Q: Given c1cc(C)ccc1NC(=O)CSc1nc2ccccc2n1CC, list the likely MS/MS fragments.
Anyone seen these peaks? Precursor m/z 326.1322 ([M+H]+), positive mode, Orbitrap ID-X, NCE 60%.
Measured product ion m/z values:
**low abundance [0-5%]** 179.0641
**less abundant [5-30%]** 93.0699 / 120.0808 / 131.0605 / 131.0730 / 132.0682 / 133.0761 / 147.0918 / 150.0247 / 158.0840
**abundant [30-100%]** 119.0604 / 157.0762 / 163.0327 / 177.0483 / 191.0639 / 219.0591
